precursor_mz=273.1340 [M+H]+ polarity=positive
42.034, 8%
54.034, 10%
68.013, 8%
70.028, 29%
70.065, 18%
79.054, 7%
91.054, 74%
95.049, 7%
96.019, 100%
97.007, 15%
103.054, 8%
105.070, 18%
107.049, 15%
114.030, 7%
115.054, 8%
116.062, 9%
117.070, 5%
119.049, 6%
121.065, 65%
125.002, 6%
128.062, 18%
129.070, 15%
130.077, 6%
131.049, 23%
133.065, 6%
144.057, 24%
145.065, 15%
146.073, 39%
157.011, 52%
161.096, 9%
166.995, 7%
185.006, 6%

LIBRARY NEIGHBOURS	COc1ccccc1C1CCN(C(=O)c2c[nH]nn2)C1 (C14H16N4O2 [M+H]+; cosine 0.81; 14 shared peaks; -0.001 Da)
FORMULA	C14H16N4O2
GROUPS	amide; methoxy; benzene ring; pyrrolidine
SMILES	COc1ccc(C2CCN(C(=O)c3cn[nH]n3)C2)cc1
INSTRUMENT	Orbitrap ID-X
COLLISION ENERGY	NCE 60%
